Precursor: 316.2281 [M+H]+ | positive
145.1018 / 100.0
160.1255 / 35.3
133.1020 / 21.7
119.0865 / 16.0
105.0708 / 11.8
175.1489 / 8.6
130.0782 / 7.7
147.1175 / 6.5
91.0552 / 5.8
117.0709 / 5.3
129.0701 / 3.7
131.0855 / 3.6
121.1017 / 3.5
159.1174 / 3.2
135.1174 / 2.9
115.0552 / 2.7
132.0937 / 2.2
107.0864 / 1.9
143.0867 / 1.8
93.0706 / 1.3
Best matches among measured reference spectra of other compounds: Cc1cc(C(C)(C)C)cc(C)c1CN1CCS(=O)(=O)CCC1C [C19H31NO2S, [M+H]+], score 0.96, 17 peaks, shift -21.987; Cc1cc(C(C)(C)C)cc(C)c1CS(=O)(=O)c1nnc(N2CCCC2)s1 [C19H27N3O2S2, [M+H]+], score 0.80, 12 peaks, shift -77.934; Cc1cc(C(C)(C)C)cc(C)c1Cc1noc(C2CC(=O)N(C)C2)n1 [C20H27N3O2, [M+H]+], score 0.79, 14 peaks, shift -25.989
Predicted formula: C20H29NO2
Structural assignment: Cc1cc(C(C)(C)C)cc(C)c1CN1C2CCC1C(C(=O)O)C2
Instrument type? Bruker timsTOF Pro 2
Collision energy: 60 eV
CCS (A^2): 181.8
